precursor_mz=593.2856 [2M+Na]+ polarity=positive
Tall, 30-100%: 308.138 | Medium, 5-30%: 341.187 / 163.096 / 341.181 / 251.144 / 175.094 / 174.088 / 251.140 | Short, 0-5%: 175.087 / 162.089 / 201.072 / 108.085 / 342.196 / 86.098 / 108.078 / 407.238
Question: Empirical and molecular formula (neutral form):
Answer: C16H19N3O2
Question: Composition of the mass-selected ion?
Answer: C32H38N6NaO4+
Question: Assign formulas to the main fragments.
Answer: 308.138 C16H19N3NaO2+; 175.087 C10H11N2O+; 108.078 C5H11NNa+; 86.098 C5H12N+
Question: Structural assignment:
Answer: C=C(C)CCNC(=O)c1ccc2[nH]c(=O)n(C3CC3)c2c1
Question: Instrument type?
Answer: Bruker timsTOF Pro 2
Question: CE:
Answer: 40 eV
Question: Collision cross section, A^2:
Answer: 246.2
